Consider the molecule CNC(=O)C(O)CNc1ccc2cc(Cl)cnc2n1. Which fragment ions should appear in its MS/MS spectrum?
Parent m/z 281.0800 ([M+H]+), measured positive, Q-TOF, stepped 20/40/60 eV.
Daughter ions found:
5 to 30%	250.0380 192.0325
over 30%	222.0432 164.0139 180.0325 163.0062 204.0327 281.0802
CCS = 161.5
